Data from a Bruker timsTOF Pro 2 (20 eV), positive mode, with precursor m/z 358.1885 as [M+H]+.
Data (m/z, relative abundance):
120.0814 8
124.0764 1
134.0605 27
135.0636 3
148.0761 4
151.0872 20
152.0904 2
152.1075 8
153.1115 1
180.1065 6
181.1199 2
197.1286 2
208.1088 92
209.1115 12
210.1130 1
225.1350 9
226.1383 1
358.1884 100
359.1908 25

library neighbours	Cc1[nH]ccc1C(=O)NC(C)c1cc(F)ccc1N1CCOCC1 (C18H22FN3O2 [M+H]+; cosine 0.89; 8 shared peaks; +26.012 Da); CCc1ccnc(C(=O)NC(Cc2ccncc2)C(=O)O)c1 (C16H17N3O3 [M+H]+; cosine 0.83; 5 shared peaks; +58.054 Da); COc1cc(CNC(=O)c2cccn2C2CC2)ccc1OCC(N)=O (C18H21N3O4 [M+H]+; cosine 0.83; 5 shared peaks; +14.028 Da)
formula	C18H23N5O3
precursor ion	C18H24N5O3+
fragments	151.0872 C8H11N2O+
groups	methoxy, furan
smiles	COCCn1nnc2c1CC(c1nc(-c3occc3C(C)C)no1)CC2
